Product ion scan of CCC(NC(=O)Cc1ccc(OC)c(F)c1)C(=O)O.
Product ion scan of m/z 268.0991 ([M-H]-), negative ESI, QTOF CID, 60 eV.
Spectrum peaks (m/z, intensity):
102.0565;100 C4H8NO2-, 124.0332;6 C7H5FO-, 124.0386;6 C6H6NO2-
Collision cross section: 167.6
